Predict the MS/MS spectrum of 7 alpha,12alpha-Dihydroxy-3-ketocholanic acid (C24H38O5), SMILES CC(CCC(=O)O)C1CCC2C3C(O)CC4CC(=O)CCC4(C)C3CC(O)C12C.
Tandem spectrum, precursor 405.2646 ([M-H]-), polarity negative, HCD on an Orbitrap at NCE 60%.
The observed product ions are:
(289.216, 100)|(69.034, 39)|(405.263, 21)|(287.200, 17)|(343.263, 16)|(361.273, 14)|(271.206, 12)|(109.065, 11)
